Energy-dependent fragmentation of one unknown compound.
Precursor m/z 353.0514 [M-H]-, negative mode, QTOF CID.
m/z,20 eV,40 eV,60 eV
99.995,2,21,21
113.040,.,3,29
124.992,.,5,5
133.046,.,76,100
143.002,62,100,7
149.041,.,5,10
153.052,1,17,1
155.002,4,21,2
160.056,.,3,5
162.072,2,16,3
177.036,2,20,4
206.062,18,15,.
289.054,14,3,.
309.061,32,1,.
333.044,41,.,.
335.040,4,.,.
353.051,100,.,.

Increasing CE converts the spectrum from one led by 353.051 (C16H12ClF2N2O3-) to one led by 133.046 (C9H6F-).
formula: C16H13ClF2N2O3
smiles: O=C(O)C1CN(C(=O)c2cc(Cl)c[nH]2)CC1c1ccc(F)cc1F
